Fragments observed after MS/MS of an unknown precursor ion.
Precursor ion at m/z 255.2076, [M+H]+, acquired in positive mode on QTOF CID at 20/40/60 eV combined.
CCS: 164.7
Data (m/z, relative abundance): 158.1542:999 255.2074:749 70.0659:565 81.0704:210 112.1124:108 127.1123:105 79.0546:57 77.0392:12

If [M+H]+ is correct, the neutral compound is 255.2076 - 1.0073 = 254.2003 Da.
Tolerance 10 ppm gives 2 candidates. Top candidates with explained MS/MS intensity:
C14H26N2O2 +3.5 ppm, 99%
C7H23FN8O +9.6 ppm, 0%
C14H26N2O2 is favoured by the fragmentation data (+3.5 ppm; RDBE 3).
Identify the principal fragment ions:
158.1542 C9H20NO+, loss of C5H7NO
127.1123 C8H15O+, loss of C6H12N2O
112.1124 C7H14N+, loss of C7H13NO2
81.0704 C6H9+, loss of C8H18N2O2
79.0546 C6H7+, loss of C8H20N2O2
70.0659 C4H8N+, loss of C10H19NO2; pyrrolinium (proline/pyrrolidine immonium)
Parts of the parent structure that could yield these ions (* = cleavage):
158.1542 *N(C)C1CC(OCC)C1(C)C
127.1123 *C1CC(OCC)C1(C)C
112.1124 *C1CC(N(*)C)C1(C)C
81.0704 *C1CC(*)C1(C)C
Our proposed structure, CCOC1CC(N(C)C(=O)C2CCCN2)C1(C)C, matches the formula C14H26N2O2.
